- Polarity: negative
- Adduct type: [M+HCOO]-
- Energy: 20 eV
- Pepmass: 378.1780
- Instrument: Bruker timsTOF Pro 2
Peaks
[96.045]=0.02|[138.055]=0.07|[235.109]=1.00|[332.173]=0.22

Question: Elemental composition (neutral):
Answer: C16H23N5O3
Question: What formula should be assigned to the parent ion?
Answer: C17H24N5O5-
Question: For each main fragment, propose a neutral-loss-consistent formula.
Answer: 332.173 C16H22N5O3-; 235.109 C12H15N2O3-; 138.055 C7H8NO2-
Question: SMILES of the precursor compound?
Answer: Cn1cnnc1CC1(O)CCCN(CC(=O)NCc2ccco2)C1
